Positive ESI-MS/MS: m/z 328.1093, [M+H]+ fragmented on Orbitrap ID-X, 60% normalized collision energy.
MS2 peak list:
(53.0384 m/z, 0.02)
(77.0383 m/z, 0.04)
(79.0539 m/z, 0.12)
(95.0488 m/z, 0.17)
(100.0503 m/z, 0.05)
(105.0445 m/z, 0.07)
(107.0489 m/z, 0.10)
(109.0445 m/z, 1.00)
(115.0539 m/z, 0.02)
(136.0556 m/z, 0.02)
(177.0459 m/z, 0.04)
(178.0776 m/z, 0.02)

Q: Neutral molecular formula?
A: C17H14FN3O3
Q: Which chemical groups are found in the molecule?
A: amide, benzene ring, aryl fluoride
Q: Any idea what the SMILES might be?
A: O=C(COc1ccccc1)Nc1nnc(Cc2ccc(F)cc2)o1
